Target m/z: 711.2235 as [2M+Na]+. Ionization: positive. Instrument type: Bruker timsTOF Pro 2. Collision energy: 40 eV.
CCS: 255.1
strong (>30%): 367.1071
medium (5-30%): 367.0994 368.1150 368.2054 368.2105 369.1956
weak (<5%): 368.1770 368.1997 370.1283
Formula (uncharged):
C13H20N4O5S
